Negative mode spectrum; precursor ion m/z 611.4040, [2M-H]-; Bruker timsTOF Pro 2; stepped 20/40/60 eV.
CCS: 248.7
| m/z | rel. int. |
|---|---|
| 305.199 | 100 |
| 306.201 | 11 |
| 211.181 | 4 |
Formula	C16H26N4O2
Fragments	305.199 C16H25N4O2-, 211.181 C12H23N2O-
Smiles	CC(C(=O)NC1CCN(C(=O)c2cn[nH]c2)CC1)C(C)(C)C
